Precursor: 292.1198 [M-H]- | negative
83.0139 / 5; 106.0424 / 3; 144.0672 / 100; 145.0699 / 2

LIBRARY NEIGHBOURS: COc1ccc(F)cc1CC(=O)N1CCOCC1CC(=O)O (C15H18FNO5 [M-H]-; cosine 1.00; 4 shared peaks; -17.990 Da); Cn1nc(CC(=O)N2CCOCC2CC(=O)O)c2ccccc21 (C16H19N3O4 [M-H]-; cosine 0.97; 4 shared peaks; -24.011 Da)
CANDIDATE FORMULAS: C8H19N7O3S (+0.2 ppm), C15H19NO5 (+2.6 ppm), C13H16FN5O2 (-5.9 ppm); 23 CHNOPSFCl formulas within 10 ppm
FORMULA: C15H19NO5
FRAGMENTS: 144.0672 C6H10NO3-; 106.0424 C7H6O-; 83.0139 C4H3O2-
SMILES: C(=O)(Cc1ccccc1OC)N1CCOCC1CC(=O)O
INSTRUMENT: Bruker timsTOF Pro 2
COLLISION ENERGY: 20/40/60 eV combined
CCS: 167.2
